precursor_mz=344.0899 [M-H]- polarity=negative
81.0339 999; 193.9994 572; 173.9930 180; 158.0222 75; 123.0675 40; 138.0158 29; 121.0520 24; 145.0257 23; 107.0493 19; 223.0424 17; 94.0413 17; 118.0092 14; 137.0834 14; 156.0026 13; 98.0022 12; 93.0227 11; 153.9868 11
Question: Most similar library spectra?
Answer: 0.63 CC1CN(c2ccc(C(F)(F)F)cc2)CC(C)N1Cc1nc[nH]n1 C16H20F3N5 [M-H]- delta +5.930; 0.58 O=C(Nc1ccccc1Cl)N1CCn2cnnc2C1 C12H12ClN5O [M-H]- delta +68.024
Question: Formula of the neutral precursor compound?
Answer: C14H15ClF3N5
Question: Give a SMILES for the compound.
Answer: FC(F)(F)c1ccc(N2CCN(Cc3nc[nH]n3)CC2)c(Cl)c1
Question: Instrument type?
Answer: Bruker timsTOF Pro 2
Question: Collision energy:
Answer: 60 eV
Question: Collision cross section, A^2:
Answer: 177.3
